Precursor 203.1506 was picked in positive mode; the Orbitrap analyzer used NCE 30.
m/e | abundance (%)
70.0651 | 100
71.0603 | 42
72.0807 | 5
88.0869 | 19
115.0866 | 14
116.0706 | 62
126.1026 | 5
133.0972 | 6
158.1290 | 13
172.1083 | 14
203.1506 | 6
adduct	[M+H]+
formula	C8H18N4O2
smiles	CN=C(NC)NCCCC(N)C(=O)O
name	Symmetric dimethylarginine
